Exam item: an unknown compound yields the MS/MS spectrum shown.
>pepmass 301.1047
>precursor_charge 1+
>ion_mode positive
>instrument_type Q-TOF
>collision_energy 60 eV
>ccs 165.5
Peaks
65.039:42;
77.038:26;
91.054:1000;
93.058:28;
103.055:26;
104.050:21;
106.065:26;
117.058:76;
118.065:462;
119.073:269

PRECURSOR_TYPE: [M+H]+. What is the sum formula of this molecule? C13H20N2O2S2. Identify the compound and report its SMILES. Cc1c(CN2CCSCC2)cccc1NS(C)(=O)=O.
